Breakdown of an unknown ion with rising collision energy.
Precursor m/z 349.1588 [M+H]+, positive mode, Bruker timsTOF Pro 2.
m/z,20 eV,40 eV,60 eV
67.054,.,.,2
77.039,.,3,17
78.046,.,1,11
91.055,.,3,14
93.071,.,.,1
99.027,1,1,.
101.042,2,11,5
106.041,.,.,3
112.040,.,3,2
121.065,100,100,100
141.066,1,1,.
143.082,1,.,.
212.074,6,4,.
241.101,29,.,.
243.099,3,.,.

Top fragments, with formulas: 241.101 C11H17N2O2S+; 121.065 C8H9O+; 101.042 C5H9S+; 91.055 C7H7+; 78.046 C6H6+; 77.039 C6H5+
Best-fit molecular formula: C18H24N2O3S
Resolved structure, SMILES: COc1ccc(CN2CC(C(=O)NC3CCSCC3)CC2=O)cc1
Compound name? 1-[(4-methoxyphenyl)methyl]-5-oxo-N-(thian-4-yl)pyrrolidine-3-carboxamide
